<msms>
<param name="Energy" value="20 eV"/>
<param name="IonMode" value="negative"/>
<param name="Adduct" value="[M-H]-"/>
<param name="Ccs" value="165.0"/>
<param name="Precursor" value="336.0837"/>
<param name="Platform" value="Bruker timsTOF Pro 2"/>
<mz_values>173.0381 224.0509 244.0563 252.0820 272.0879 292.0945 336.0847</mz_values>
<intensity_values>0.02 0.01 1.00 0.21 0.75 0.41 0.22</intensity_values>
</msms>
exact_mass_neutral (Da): 337.0908. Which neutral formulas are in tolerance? C12H17F2N3O4S (+0.6 ppm), C15H14ClF2N5 (+1.2 ppm), C9H16ClF4N5O2 (-5.6 ppm), C10H23Cl2FN3O2P (+6.2 ppm), C14H16ClN5O3 (-9.5 ppm); 85 CHNOPSFCl formulas within 10 ppm. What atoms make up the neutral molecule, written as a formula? C12H17F2N3O4S. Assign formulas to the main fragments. 292.0945 C11H16F2N3O2S-, 272.0879 C11H15FN3O2S-, 244.0563 C9H11FN3O2S-. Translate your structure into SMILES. CCn1cc(S(=O)(=O)N2CCC(F)(F)C(C(=O)O)C2)nc1C.
